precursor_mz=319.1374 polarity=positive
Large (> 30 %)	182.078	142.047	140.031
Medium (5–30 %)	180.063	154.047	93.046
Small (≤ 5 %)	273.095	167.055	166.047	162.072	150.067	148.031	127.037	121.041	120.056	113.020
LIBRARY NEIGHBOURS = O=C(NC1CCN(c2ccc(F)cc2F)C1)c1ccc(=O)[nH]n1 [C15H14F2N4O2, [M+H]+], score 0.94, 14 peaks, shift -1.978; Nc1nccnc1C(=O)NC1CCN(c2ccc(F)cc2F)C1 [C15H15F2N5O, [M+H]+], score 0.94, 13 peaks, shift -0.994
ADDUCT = [M+H]+
CANDIDATE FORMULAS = C16H16F2N4O (+2.8 ppm), C16H19FN4S (-4.2 ppm), C15H26O3S2 (-7.0 ppm), C9H13F3N10 (+7.7 ppm); 47 CHNOPSFCl formulas within 10 ppm
FORMULA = C16H16F2N4O
NAME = N-[1-(2,4-difluorophenyl)pyrrolidin-3-yl]-5-methylpyrazine-2-carboxamide
SMILES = Cc1cnc(C(=O)NC2CCN(c3ccc(F)cc3F)C2)cn1
INSTRUMENT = Bruker timsTOF Pro 2
COLLISION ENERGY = 40 eV
CCS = 171.7
